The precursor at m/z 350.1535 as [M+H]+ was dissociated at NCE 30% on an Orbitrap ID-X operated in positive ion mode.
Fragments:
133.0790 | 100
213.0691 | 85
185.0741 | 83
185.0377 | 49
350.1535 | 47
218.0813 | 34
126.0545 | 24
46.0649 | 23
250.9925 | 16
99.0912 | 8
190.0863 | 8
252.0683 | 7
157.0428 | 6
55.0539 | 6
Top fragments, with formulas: 218.0813 C12H12NO3+, 213.0691 C9H13N2O2S+, 185.0741 C8H13N2OS+, 185.0377 C7H9N2O2S+, 133.0790 C5H13N2S+, 126.0545 C6H8NO2+, 99.0912 C5H11N2+, 46.0649 C2H8N+. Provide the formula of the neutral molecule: C17H23N3O3S. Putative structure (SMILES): CCN=C1SC(C(=O)Nc2cccc(OCC)c2)CC(=O)N1CC.
